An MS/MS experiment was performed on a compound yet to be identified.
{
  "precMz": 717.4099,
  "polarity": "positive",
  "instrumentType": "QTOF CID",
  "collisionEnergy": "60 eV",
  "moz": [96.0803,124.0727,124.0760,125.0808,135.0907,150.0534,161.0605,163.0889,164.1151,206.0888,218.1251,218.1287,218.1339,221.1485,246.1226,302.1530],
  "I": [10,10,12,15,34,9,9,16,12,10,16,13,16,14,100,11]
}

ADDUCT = [2M+H]+
NEUTRAL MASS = 358.2005
PRECURSOR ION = C38H53N8O6+
FRAGMENTS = 246.1226 C13H16N3O2+; 218.1287 C12H16N3O+; 135.0907 C8H11N2+
FORMULA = C19H26N4O3
RDBE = 9
GROUPS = amide, lactam, pyrazole
SMILES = N(CC1=CCCOC1)C(=O)C1CC(=O)N(C2CC2)C1c1cnn(C)c1C
